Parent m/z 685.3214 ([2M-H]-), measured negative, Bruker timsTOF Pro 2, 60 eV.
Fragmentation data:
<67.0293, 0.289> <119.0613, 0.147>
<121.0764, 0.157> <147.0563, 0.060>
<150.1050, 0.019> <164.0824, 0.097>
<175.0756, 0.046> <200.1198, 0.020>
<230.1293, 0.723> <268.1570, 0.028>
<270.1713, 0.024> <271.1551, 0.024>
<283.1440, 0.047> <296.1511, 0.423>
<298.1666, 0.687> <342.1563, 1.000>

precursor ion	C34H41N10O6-
fragments	342.1563 C17H20N5O3-, 296.1511 C16H18N5O-, 230.1293 C13H16N3O-
formula	C17H21N5O3
rdbe	10
smiles	Cn1nc(C(=O)N2CCC(n3cc(C(=O)O)cn3)CC2)cc1C1CC1
name	1-[1-(5-cyclopropyl-1-methyl-1H-pyrazole-3-carbonyl)piperidin-4-yl]-1H-pyrazole-4-carboxylic acid
